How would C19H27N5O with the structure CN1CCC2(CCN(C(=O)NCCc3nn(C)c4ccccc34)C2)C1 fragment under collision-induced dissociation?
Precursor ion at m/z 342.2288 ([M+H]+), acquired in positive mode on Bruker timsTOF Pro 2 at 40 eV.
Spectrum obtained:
(159.092, 100) [C10H11N2+]; (202.098, 45) [C11H12N3O+]; (167.119, 21) [C9H15N2O+]
(141.139, 13) [C8H17N2+]; (112.113, 6) [C7H14N+]; (124.076, 5) [C7H10NO+]
(124.113, 4) [C8H14N+]; (96.081, 3) [C6H10N+]; (119.061, 2) [C7H7N2+]
(144.069, 2) [C9H8N2+]
CCS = 189.0
